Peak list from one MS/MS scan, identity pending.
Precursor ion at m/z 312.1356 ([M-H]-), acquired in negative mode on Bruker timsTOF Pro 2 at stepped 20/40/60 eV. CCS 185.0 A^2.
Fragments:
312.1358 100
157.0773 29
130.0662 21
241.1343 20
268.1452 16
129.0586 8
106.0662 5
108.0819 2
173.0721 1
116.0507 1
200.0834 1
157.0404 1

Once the [M-H]- adduct is accounted for, M = 312.1356 + 1.0073 = 313.1429 Da.
Candidates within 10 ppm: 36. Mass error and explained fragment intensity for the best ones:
C8H21FN7O3P +0.4 ppm, 99%
C17H19N3O3 +0.8 ppm, 100%
C11H20N7O2P +4.0 ppm, 100%
Tie-break: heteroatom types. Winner C17H19N3O3 (+0.8 ppm, RDBE 10); runner-up C11H20N7O2P needs more element kinds.
Working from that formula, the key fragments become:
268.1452 C16H18N3O-, loss of carbon dioxide (CO2)
157.0773 C10H9N2-, loss of C7H9NO3
Substructure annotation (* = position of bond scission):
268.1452 *C(C)(NC(=O)c1cnn(-c2ccccc2C)c1)C1CC1
157.0773 *c1cnn(-c2ccccc2C)c1
Formula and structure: C17H19N3O3; Cc1ccccc1-n1cc(C(=O)NC(C)(C(=O)O)C2CC2)cn1
